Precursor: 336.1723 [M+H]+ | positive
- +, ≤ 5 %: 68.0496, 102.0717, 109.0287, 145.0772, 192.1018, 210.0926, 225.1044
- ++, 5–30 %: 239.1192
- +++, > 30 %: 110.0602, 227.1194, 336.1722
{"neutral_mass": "335.1645", "formula": "C17H22FN3O3", "fragments": "239.1192 C12H16FN2O2+; 227.1194 C11H16FN2O2+; 210.0926 C11H13FNO2+; 110.0602 C6H8NO+; 68.0496 C4H6N+", "rdbe": "8", "smiles": "c1coc(C)c1C(=O)NCC1CC(F)CN1Cc1c(C)noc1C", "instrument": "Bruker timsTOF Pro 2", "collision_energy": "20 eV", "ccs": "176.1"}
